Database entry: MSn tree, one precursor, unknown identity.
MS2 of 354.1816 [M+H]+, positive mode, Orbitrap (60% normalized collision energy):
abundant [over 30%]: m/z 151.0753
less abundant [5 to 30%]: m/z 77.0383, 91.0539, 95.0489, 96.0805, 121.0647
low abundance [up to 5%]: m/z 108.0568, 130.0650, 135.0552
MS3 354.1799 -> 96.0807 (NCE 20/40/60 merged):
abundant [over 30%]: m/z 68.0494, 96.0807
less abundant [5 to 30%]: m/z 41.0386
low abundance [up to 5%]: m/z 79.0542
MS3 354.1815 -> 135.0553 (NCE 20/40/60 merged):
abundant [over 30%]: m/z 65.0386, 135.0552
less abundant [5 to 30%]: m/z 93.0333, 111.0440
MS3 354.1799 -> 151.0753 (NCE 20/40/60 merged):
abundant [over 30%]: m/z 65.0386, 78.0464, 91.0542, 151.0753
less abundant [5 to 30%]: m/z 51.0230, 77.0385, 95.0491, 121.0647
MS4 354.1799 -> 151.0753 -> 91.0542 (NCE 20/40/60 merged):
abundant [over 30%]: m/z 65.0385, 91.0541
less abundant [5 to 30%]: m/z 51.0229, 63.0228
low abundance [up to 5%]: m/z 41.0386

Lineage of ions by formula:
C20H24N3O3+ -(C13H17NO2)-> C7H7N2O+
C20H24N3O3+ -(C11H13N3O)-> C9H11O2+ -(C2H4O2)-> C7H7+
Give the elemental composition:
C20H23N3O3
Identified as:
2-{4-[(3,5-dimethoxyphenyl)methyl]piperazin-1-yl}-1,3-benzoxazole
Top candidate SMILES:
N1(c2nc3ccccc3o2)CCN(Cc2cc(OC)cc(OC)c2)CC1
